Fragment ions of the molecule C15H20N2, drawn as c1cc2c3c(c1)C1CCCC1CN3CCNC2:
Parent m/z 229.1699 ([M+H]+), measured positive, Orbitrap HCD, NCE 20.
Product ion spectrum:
[186.1281,0.21] "C13H16N+"; [187.1359,0.04] "C13H17N+"; [212.1439,0.03] "C15H18N+"; [229.1704,1.00] "C15H21N2+"
